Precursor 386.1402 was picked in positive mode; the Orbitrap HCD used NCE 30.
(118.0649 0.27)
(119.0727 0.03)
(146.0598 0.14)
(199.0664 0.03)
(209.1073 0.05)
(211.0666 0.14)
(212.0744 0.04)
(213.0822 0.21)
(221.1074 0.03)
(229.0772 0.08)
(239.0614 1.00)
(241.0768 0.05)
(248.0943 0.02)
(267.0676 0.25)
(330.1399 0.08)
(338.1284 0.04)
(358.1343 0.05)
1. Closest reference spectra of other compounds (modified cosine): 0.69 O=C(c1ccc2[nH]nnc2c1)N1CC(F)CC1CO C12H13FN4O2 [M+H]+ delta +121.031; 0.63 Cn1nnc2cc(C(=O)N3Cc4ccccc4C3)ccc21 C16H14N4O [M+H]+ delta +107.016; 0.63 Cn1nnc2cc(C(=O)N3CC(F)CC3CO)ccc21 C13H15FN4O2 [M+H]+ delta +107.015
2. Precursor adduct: [M+H]+
3. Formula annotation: C22H16FN5O
4. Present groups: amide; benzene ring; pyridine; aryl fluoride
5. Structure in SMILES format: O=C(c1nnn(-c2ccccc2F)c1-c1ccccn1)N1CCc2ccccc21
